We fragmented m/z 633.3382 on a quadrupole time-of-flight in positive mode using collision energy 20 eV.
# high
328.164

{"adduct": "[2M+Na]+", "formula": "C16H23N3O3", "fragments": "328.164 C16H23N3NaO3+"}
